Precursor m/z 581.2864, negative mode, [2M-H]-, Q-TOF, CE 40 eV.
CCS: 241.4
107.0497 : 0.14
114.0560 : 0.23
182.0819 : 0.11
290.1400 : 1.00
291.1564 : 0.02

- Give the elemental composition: C16H21NO4
- Assign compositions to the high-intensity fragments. 290.1400 C16H20NO4-; 182.0819 C9H12NO3-; 114.0560 C5H8NO2-; 107.0497 C7H7O-
- Canonical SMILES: C1CN(C(=O)CCCOc2ccccc2C)CC1C(=O)O
